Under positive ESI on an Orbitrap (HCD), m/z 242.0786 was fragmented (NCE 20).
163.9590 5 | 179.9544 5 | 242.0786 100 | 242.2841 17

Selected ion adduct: [M+Na]+
Candidate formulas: C12H13NO3 (-0.7 ppm), C7H14ClN5O (+3.2 ppm), C6H14N5O2P (+4.0 ppm); 4 CHNOPSFCl formulas within 5 ppm
Assigned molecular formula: C12H13NO3
